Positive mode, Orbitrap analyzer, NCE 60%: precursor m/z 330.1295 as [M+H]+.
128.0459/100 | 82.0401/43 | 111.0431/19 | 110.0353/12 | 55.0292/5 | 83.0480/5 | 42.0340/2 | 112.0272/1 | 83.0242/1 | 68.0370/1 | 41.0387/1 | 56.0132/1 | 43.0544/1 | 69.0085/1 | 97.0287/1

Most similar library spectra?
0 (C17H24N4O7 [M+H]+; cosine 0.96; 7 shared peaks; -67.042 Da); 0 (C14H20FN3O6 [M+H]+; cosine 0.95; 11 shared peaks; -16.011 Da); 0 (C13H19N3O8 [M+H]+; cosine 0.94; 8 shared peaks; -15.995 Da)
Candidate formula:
C13H19N3O7
What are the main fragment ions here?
128.0459 C4H6N3O2+; 110.0353 C4H4N3O+; 82.0401 C3H4N3+
Ontology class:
Nucleosides, nucleotides, and analogues / Pyrimidine nucleosides
Assigned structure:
CC(C)C(=O)OCC1OC(n2ccc(NO)nc2=O)C(O)C1O
